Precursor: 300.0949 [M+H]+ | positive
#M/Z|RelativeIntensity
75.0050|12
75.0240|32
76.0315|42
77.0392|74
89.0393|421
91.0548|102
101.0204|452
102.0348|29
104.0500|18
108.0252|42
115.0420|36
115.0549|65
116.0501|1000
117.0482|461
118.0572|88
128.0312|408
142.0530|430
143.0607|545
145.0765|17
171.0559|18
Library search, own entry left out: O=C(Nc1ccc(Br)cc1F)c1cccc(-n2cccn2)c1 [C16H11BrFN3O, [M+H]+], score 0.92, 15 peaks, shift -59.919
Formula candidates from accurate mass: C16H11F2N3O (+2.0 ppm), C10H13N5O6 (+3.5 ppm), C12H18N3O2PS (+6.3 ppm); 41 CHNOPSFCl formulas within 10 ppm
Predicted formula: C16H11F2N3O
Identify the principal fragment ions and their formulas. 143.0607 C9H7N2+, 142.0530 C9H6N2+, 128.0312 C6H4F2N+
Connectivity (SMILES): O=C(Nc1ccc(F)cc1F)c1cccc(-n2cccn2)c1
MS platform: Bruker timsTOF Pro 2
Energy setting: 60 eV
CCS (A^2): 175.1
